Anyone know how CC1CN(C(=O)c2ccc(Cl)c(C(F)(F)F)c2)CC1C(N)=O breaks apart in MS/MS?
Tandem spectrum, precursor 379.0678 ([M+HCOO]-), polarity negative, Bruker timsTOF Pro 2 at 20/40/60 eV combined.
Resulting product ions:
peak, Ion m/z, Int., assignment
1, 178.988, 19, C7H3ClF3-
2, 221.995, 5, C8H4ClF3NO-
3, 245.050, 3, 
4, 273.043, 2, C14H10ClN2O2-
5, 290.056, 5, C13H12ClF3NO-
6, 293.051, 5, 
7, 313.056, 7, C14H12ClF2N2O2-
8, 333.063, 100, C14H13ClF3N2O2-
